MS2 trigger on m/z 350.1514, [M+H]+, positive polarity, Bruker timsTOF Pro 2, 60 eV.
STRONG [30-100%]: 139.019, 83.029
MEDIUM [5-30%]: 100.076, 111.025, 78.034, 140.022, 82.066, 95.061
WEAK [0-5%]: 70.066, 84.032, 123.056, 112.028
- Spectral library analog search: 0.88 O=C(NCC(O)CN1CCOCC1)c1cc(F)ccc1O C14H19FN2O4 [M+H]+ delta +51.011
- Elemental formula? C17H20FN3O4
- Structure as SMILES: CC(C)c1noc(C2(NC(=O)c3cccc(F)c3O)CCOCC2)n1
